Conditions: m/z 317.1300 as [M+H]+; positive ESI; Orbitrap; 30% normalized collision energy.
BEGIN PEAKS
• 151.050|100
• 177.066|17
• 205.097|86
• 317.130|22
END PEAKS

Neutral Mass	316.1223
Candidate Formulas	C19H21ClO2 (-0.9 ppm), C17H17FN2O3 (+1.3 ppm), C16H22ClFO3 (-4.5 ppm); 26 CHNOPSFCl formulas within 5 ppm
Formula	C17H17FN2O3
Rdbe	10
Groups	carboxylic acid; benzene ring; pyridine; piperidine; aryl fluoride
Smiles	O(c1ccc(F)cc1)C1CCN(c2ccc(C(=O)O)cn2)CC1
